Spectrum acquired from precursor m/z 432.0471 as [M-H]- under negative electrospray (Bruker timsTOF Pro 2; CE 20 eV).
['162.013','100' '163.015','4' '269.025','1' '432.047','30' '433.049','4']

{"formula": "C19H17Cl2N5OS", "rdbe": "13", "groups": "amide; aniline nitrogen; benzene ring; piperidine; thiazole; pyrimidine; aryl chloride", "smiles": "c1ccnc(-c2ncc(C(=O)NC3CCCN(c4ccc(Cl)cc4Cl)C3)s2)n1", "name": "N-[1-(2,4-dichlorophenyl)piperidin-3-yl]-2-(pyrimidin-2-yl)-1,3-thiazole-5-carboxamide"}
